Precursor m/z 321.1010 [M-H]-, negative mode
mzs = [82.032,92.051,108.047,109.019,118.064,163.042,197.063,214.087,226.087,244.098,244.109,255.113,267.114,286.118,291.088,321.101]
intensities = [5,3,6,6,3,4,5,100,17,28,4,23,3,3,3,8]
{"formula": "C16H19ClN2O3", "fragments": "291.088 C15H16ClN2O2-, 267.114 C16H15N2O2-, 255.113 C15H15N2O2-, 92.051 C6H6N-, 82.032 C4H4NO-", "smiles": "Cc1ccccc1C(CO)NC(=O)CCc1c(C)noc1Cl", "name": "3-(5-chloro-3-methyl-1,2-oxazol-4-yl)-N-[2-hydroxy-1-(2-methylphenyl)ethyl]propanamide", "instrument": "Bruker timsTOF Pro 2", "collision_energy": "20 eV", "ccs": "186.1"}
